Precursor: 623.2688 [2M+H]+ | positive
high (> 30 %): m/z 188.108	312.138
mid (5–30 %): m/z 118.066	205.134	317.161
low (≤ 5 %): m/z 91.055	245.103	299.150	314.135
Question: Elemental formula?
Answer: C14H21N3O3S
Question: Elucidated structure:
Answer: C1CCC(=O)N1Cc1ccc(CNS(=O)(=O)NCC)cc1
Question: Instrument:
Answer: Bruker timsTOF Pro 2
Question: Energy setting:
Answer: stepped 20/40/60 eV
Question: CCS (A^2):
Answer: 233.4
